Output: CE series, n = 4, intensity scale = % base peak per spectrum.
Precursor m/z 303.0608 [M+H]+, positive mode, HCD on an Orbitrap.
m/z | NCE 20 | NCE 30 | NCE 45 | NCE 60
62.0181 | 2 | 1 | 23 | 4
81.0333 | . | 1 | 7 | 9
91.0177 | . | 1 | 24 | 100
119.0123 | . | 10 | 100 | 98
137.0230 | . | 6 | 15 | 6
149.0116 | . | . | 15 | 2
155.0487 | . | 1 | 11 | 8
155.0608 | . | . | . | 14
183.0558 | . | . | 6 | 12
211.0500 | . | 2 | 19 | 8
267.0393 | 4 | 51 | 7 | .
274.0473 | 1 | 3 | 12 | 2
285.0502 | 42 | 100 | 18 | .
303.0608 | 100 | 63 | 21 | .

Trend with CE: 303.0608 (C14H11N2O6+) dominant early, 91.0177 (C6H3O+) dominant late.
1. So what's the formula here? C14H10N2O6
2. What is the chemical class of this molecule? Organoheterocyclic compounds > Azobenzenes
3. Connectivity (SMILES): OC(=O)c1cc(N=Nc2ccc(O)c(C(=O)O)c2)ccc1O
4. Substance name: Olsalazine
